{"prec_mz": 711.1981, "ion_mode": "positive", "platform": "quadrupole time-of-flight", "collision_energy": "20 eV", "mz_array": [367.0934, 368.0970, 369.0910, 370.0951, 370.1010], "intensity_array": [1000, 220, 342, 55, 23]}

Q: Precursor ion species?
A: [2M+Na]+
Q: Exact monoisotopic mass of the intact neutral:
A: 344.1040
Q: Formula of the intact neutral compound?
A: C17H17ClN4O2
